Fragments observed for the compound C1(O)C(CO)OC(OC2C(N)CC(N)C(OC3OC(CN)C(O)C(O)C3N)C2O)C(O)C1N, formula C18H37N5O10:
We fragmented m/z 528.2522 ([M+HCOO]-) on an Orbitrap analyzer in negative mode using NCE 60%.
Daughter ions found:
High [above 30% of base peak]:
59.013 [C2H3O2-], 161.092
Mid [5-30%]:
71.013 [C3H3O2-], 88.040 [C3H6NO2-], 100.040 [C4H6NO2-]
